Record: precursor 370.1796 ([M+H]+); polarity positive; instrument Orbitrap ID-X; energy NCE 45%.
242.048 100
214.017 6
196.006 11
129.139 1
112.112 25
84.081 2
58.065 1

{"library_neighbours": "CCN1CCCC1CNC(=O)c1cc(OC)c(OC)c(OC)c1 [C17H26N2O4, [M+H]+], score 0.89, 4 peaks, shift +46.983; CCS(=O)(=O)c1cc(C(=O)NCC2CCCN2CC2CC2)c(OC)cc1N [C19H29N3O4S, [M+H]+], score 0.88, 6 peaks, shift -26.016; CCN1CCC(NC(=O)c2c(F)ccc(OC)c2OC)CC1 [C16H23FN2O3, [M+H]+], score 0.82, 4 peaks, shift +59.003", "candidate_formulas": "C17H27N3O4S (+0.3 ppm), C16H25FN5O2P (-1.8 ppm), C18H20FN7O (+2.7 ppm), C18H23N7S (-3.4 ppm), C20H26F3NS (-4.0 ppm); 34 CHNOPSFCl formulas within 5 ppm", "formula": "C17H27N3O4S", "precursor_ion": "C17H28N3O4S+", "fragments": "242.048 C10H12NO4S+, 214.017 C8H8NO4S+, 196.006 C8H6NO3S+, 112.112 C7H14N+", "name": "amisulpride", "smiles": "CCN1CCCC1CNC(=O)c1cc(S(=O)(=O)CC)c(N)cc1OC"}
